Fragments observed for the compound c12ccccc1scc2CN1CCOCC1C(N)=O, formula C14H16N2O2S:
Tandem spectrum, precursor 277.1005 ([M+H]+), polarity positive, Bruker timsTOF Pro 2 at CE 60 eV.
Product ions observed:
```text
(68.9803, 3),
(77.0394, 5) C6H5+,
(103.0550, 17),
(115.0551, 8),
(121.0111, 3),
(147.0270, 100) C9H7S+
```
